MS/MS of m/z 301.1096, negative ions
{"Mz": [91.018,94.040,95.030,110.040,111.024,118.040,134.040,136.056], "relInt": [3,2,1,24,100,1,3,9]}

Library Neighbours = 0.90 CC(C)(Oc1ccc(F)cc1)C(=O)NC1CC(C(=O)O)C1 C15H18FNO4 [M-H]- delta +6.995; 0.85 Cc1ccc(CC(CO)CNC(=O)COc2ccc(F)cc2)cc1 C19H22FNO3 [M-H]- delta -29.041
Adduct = [M-H]-
Formula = C15H15FN4O2
Smiles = O=C(COc1ccc(F)cc1)NC1CN(c2cnccn2)C1
Instrument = Orbitrap ID-X
Collision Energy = NCE 60
